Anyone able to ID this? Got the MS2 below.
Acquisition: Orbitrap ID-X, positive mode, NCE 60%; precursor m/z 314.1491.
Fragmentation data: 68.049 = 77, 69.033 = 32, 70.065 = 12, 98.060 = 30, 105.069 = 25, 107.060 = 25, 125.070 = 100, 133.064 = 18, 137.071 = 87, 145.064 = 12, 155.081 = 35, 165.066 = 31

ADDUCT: [M+H]+
FRAGMENTS: 137.071 C7H9N2O+, 125.070 C6H9N2O+, 68.049 C4H6N+
FORMULA: C17H19N3O3
GROUPS: amide, benzene ring, pyrimidine
SMILES: Cc1ncn(CC(=O)NCC2COc3ccccc32)c(=O)c1C
